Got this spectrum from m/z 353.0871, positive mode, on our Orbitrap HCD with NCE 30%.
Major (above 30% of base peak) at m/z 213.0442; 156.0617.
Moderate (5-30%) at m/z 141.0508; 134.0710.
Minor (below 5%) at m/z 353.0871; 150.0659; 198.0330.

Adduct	[M+H]+
Formula	C15H14F2N4O2S
Smiles	CC(NS(=O)(=O)c1cnc2c(cnn2C)c1)c1c(F)cccc1F
